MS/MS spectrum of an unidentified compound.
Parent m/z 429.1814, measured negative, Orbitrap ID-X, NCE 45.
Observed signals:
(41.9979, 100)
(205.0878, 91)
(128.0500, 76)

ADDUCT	[M-H]-
FORMULA	C26H26N2O4
SMILES	COc1cc(C(=O)NCC(c2ccccc2)c2c[nH]c3ccccc23)cc(OC)c1OC
